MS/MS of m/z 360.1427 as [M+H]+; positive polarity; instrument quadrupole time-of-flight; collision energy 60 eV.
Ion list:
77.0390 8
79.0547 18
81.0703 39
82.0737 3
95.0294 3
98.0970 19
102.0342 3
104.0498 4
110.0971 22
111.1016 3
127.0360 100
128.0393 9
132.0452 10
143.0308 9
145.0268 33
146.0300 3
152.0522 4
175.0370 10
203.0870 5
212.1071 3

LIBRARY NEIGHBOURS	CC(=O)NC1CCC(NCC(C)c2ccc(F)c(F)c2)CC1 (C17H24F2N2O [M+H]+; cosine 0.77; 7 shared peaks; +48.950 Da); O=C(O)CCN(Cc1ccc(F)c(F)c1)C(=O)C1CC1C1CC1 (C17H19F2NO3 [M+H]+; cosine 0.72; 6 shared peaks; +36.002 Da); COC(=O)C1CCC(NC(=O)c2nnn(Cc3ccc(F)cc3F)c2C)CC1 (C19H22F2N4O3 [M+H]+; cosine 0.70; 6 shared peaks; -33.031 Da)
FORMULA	C17H20F3NO4
SMILES	COC(=O)C1(NC(=O)COc2ccccc2C(F)(F)F)CCCCC1
